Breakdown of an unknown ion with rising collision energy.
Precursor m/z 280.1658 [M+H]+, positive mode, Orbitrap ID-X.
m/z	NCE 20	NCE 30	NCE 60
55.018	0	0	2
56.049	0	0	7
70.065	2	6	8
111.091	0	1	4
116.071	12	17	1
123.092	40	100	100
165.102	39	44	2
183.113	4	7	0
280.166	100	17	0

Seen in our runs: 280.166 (C14H22N3O3+) tops the low-energy scan, 123.092 (C7H11N2+) tops the high-energy scan.
FRAGMENTS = 165.102 C9H13N2O+, 123.092 C7H11N2+, 116.071 C5H10NO2+
FORMULA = C14H21N3O3
SMILES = Cc1nn(C)c(C)c1CCC(=O)N1CCCC1C(=O)O
